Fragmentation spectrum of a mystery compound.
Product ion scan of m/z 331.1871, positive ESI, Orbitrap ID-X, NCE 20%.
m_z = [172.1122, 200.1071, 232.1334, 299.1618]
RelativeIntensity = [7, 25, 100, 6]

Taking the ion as [M+H]+, the neutral mass is 331.1871 - 1.0073 = 330.1798 Da.
For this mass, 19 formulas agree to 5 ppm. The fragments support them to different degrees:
C11H23ClN10 +0.8 ppm, 91%
C16H22N6O2 -1.8 ppm, 100%
C11H25F3N6S -4.6 ppm, 77%
Flag: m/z 172.1122 has no C11H23ClN10-derived formula; C16H22N6O2 gives C12H14N+.
Preferred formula C16H22N6O2 -- -1.8 ppm, RDBE 9, strongest fragment support.
So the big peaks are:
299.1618 C15H19N6O+, loss of methanol (CH4O)
232.1334 C14H18NO2+, loss of C2H5N5
200.1071 C13H14NO+, loss of C3H9N5O
172.1122 C12H14N+, loss of C4H9N5O2
For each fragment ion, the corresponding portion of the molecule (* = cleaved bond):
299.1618 *C(=O)N1CCCC(Nc2nnn(C)n2)c2cc(C)cc(C)c21
232.1334 *C1CCCN(C(=O)OC)c2c(C)cc(C)cc21
200.1071 *C(=O)N1CCCC(*)c2cc(C)cc(C)c21
172.1122 *C1CCCN(*)c2c(C)cc(C)cc21
Match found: C16H22N6O2 / COC(=O)N1CCCC(Nc2nnn(C)n2)c2cc(C)cc(C)c21
